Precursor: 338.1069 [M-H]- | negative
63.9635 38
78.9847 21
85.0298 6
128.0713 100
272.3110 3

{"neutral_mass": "339.1140", "formula": "C16H21NO5S", "fragments": "128.0713 C6H10NO2-, 78.9847 CH3O2S-, 63.9635 O2S-", "smiles": "CC1(C(=O)O)CCN(C(=O)C(Cc2ccccc2)S(C)(=O)=O)C1", "instrument": "Bruker timsTOF Pro 2", "collision_energy": "60 eV", "ccs": "177.5"}
